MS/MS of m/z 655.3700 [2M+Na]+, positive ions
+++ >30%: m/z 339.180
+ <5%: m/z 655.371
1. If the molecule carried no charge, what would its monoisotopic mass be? 316.1899
2. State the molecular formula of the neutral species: C17H24N4O2
3. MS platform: Bruker timsTOF Pro 2
4. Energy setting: 20 eV
5. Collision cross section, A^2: 252.4
